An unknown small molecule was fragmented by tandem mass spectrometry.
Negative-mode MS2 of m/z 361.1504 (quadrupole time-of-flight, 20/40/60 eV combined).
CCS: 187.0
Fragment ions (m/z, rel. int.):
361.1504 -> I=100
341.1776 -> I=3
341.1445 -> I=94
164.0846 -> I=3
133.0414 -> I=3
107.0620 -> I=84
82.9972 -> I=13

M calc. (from [M-H]-): 361.1504 + 1.0073 = 362.1577 Da
formula_candidates=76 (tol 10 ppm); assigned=C18H23FN4OS; error=0.0 ppm; rdbe=9
Can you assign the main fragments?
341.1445 C18H21N4OS-, loss of hydrogen fluoride (FH)
107.0620 C6H7N2-, loss of C12H15FN2OS
Substructure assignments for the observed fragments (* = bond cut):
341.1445 *C1CC(CN(C)C(=O)Nc2ccncc2C)N(Cc2cccs2)C1
107.0620 *Nc1ccncc1C
Best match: Cc1cnccc1NC(=O)N(C)CC1CC(F)CN1Cc1cccs1 [C18H23FN4OS]
